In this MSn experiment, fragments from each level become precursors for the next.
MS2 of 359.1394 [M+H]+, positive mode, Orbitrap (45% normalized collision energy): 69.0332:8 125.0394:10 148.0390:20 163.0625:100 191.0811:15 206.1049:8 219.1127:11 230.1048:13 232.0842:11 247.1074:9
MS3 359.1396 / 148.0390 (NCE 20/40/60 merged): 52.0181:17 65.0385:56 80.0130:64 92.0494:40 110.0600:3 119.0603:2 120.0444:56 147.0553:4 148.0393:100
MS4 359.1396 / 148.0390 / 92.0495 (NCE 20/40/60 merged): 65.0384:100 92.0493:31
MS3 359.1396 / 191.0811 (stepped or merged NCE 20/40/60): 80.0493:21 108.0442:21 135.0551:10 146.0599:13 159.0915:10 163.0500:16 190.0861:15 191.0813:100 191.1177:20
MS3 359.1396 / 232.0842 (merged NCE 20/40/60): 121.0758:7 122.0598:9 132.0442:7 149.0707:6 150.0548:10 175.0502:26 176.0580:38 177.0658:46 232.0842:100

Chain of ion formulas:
C19H20FN2O4+, minus C11H14FNO2 gives C8H6NO2+, minus C2O2 gives C6H6N+
C19H20FN2O4+, minus C9H9FO2 gives C10H11N2O2+
C19H20FN2O4+, minus C7H8FO gives C12H12N2O3+
formula: C19H19FN2O4
smiles: COc1ccc(NC(=O)COc2ccccc2F)cc1N1CCCC1=O
